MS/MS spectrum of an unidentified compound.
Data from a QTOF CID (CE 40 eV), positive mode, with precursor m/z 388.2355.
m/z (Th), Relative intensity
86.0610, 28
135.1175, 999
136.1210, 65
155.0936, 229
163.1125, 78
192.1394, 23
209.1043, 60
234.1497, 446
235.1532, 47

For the [M+H]+ case the neutral comes to 388.2355 - 1.0073 = 387.2282 Da.
Even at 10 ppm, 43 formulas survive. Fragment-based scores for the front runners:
C17H30FN5O4 +0.1 ppm, 100%
C14H31F2N5O5 -2.8 ppm, 100%
C20H29N5O3 +3.1 ppm, 100%
Fragment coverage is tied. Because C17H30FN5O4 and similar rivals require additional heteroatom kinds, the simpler C20H29N5O3 is chosen (+3.1 ppm; RDBE 9).
Product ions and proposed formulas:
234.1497 C14H20NO2+, loss of C6H10N4O
209.1043 C9H13N4O2+, loss of C11H17NO
163.1125 C11H15O+, loss of C9H15N5O2
155.0936 C6H11N4O+, loss of C14H19NO2
135.1175 C10H15+, loss of C10H15N5O3
Observed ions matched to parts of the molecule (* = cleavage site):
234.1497 *C(=O)CCNC(=O)C12CC3CC(CC(C3)C1)C2
209.1043 *CCC(=O)N1CCOCC1c1nc[nH]n1
163.1125 *C(=O)C12CC3CC(CC(C3)C1)C2
155.0936 *N1CCOCC1c1nc[nH]n1
Pretty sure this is O=C(CCNC(=O)C12CC3CC(CC(C3)C1)C2)N1CCOCC1c1nc[nH]n1 - formula checks out as C20H29N5O3.
